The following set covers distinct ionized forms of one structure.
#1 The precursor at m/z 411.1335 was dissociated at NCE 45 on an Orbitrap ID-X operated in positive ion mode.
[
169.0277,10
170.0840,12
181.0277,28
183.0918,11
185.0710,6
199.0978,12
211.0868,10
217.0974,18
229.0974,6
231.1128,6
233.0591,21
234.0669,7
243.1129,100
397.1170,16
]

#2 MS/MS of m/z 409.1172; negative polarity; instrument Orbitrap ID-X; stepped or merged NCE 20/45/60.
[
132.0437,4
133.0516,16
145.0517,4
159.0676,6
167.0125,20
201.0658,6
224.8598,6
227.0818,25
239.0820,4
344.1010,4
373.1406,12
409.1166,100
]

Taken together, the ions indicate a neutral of 410.1262 from 411.1335 as [M+H]+, 410.1245 from 409.1172 as [M-H]-.
Suggest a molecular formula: C20H19ClN6O2
Fragmentation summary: from the [M-H]- precursor, 373.1406 C20H17N6O2-, 344.1010 C18H12N6O2-, 167.0125 C6H4ClN4-, 159.0676 C8H7N4-, 133.0516 C6H5N4-
Elucidated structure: COC(=O)c1ccc2nc(C3CCN(c4ncnc5[nH]cc(Cl)c45)CC3)[nH]c2c1
